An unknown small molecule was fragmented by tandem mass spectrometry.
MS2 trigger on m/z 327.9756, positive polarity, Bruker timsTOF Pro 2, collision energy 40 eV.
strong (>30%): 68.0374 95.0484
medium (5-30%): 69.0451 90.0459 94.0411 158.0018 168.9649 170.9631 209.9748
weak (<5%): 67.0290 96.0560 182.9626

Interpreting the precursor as [M+H]+ gives M = 327.9756 - 1.0073, i.e. 326.9683 Da.
Elemental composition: C11H10BrN3O2S, +1.9 ppm, RDBE 8.
Identify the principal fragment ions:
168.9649 C7H6Br+, loss of C4H5N3O2S
158.0018 C4H4N3O2S+, loss of C7H7Br
96.0560 C4H6N3+, loss of C7H5BrO2S
94.0411 C4H4N3+, loss of C7H7BrO2S
90.0459 C7H6+, loss of C4H5BrN3O2S
Assign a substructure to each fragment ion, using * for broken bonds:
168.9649 *c1ccc(Br)cc1C
158.0018 *S(=O)(=O)Nc1cnccn1
96.0560 *Nc1cnccn1
94.0411 *Nc1cnccn1
Formula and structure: C11H10BrN3O2S; Cc1cc(Br)ccc1S(=O)(=O)Nc1cnccn1
